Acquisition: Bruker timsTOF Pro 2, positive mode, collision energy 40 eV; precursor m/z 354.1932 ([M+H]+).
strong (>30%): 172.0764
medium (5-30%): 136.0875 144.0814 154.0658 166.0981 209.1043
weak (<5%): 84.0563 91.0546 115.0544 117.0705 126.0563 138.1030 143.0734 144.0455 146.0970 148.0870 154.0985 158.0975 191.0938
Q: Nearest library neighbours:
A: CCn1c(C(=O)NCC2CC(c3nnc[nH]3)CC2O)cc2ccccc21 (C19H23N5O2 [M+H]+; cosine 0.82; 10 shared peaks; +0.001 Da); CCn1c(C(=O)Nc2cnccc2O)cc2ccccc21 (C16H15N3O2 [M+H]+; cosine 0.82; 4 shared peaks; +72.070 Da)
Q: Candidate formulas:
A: C19H23N5O2 (+2.1 ppm), C11H27N7O4S (+4.0 ppm), C14H23F4N5O (+5.8 ppm), C16H33ClNO3P (-7.7 ppm); 34 CHNOPSFCl formulas within 10 ppm
Q: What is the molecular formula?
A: C19H23N5O2
Q: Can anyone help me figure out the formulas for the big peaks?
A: 172.0764 C11H10NO+; 154.0658 C11H8N+; 144.0814 C10H10N+
Q: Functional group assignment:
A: amide, benzene ring, indole
Q: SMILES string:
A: CCn1c(C(=O)NCC2CCOC2c2nnc(C)[nH]2)cc2ccccc21
Q: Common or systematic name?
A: 1-ethyl-N-{[(2S,3S)-2-(5-methyl-4H-1,2,4-triazol-3-yl)oxolan-3-yl]methyl}-1H-indole-2-carboxamide
